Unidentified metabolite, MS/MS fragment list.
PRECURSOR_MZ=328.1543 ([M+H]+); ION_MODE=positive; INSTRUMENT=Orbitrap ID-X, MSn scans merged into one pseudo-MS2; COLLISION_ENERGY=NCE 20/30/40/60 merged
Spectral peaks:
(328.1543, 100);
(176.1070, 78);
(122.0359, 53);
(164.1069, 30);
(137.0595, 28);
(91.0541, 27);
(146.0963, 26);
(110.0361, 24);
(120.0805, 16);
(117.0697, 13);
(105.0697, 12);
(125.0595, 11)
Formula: C19H21NO4
Smiles: COc1ccccc1OCC(=O)N1CCOC(c2ccccc2)C1
